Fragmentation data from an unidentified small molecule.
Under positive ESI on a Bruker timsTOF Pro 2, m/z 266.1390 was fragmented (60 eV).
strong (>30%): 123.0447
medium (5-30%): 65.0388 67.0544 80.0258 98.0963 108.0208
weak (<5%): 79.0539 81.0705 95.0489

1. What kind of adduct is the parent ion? [M+H]+
2. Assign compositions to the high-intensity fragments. 123.0447 C7H7O2+, 108.0208 C6H4O2+, 80.0258 C5H4O+, 67.0544 C5H7+, 65.0388 C5H5+
3. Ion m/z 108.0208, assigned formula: C6H4O2+
4. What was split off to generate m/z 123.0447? C7H13NO2
5. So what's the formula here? C14H19NO4
6. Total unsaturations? 6
7. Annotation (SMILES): CCc1ccc(C(=O)NC2(C(=O)O)CCCCC2)o1
8. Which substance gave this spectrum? 1-(5-ethylfuran-2-amido)cyclohexane-1-carboxylic acid
